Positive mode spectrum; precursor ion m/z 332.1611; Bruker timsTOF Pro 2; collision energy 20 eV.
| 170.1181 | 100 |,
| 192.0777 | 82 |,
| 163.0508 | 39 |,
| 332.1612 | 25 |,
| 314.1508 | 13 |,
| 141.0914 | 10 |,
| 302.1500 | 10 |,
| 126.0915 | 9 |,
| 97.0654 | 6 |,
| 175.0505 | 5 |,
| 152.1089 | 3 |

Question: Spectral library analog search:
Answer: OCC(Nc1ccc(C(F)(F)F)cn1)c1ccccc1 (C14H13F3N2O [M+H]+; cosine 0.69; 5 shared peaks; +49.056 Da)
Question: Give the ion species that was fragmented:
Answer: [M+H]+
Question: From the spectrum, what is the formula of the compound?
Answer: C17H21N3O4
Question: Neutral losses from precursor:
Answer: H2O (water) to 314.1508, CH2O (formaldehyde) to 302.1500
Question: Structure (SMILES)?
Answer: Oc1cccc(-c2nnc(CNC3CCOC34CCOCC4)o2)c1
Question: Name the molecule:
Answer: 3-{5-[({1,8-dioxaspiro[4.5]decan-4-yl}amino)methyl]-1,3,4-oxadiazol-2-yl}phenol
